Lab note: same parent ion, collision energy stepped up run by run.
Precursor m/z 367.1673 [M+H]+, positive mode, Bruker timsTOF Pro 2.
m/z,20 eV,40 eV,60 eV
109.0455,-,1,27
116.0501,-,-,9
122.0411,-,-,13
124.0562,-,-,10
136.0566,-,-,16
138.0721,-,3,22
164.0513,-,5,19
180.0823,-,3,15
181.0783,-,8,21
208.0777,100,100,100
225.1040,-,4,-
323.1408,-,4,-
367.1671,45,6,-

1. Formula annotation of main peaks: 208.0777 C11H11FNO2+; 181.0783 C9H10FN2O+; 180.0823 C10H11FNO+; 164.0513 C9H7FNO+; 138.0721 C8H9FN+; 136.0566 C8H7FN+; 124.0562 C7H7FN+; 122.0411 C7H5FN+
2. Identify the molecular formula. C18H23FN2O5
3. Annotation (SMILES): O=C(O)CC1(NC(=O)c2ccc(N3CCOCC3)c(F)c2)CCOCC1
